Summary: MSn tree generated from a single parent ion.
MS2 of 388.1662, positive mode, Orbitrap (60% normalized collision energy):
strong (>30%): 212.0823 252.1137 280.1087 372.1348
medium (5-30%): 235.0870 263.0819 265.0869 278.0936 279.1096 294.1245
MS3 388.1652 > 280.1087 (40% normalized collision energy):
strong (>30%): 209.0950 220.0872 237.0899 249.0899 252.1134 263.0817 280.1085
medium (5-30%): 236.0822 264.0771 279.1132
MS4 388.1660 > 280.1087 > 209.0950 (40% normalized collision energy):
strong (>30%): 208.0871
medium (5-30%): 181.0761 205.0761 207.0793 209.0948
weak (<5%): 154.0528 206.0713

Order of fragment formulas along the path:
C23H22N3O3+ -(C7H8O)-> C16H14N3O2+
1. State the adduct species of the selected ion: [M+H]+
2. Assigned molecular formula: C23H21N3O3
3. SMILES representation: COc1cc2ncnc(Nc3ccc(Oc4ccccc4)cc3C)c2cc1OC
4. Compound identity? APS-2-79
